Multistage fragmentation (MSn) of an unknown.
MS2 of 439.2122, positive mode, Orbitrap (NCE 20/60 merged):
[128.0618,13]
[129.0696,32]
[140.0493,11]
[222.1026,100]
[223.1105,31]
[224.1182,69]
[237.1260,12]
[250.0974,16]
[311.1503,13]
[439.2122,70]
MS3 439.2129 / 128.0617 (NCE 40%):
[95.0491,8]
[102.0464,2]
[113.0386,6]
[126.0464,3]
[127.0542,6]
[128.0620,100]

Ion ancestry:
C27H27N4O2+, minus C17H19N4O2 gives C10H8+
{"adduct": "[M+H]+", "formula": "C27H26N4O2", "smiles": "Cc1nn(C)c2nc(-c3ccccc3)cc(C(=O)N3CCOC4(CCc5ccccc54)C3)c12"}
